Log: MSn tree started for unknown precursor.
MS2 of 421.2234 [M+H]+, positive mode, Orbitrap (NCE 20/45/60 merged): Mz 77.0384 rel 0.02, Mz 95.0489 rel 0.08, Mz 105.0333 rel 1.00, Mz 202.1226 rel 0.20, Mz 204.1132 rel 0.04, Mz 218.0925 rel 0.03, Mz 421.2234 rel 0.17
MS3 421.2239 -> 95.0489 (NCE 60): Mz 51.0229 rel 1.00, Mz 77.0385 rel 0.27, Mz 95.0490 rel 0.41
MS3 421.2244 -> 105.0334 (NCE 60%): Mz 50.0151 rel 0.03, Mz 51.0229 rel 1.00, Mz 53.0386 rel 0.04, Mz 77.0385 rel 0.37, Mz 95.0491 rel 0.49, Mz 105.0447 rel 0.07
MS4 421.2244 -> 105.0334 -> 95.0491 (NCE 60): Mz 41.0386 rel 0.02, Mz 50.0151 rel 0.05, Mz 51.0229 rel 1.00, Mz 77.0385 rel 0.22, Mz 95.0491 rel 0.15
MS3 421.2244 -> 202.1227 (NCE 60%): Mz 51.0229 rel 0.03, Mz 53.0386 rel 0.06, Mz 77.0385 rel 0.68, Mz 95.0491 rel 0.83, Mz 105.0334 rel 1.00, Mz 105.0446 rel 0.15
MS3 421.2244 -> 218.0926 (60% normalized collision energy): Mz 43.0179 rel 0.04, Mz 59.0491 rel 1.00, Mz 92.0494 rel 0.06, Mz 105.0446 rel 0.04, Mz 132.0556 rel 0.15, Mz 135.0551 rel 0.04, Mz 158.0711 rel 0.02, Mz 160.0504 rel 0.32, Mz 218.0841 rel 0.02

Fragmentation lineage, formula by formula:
C24H29N4O3+ -(C18H22N4O2)-> C6H7O+
C24H29N4O3+ -(C17H24N4O2)-> C7H5O+
C24H29N4O3+ -(C11H13N3O2)-> C13H16NO+
C24H29N4O3+ -(C13H17NO)-> C11H12N3O2+
Anyone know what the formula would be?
C24H28N4O3
Putative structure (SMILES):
COCCn1c(NC(=O)C2(C)CCCN(C(=O)c3ccccc3)C2)nc2ccccc21
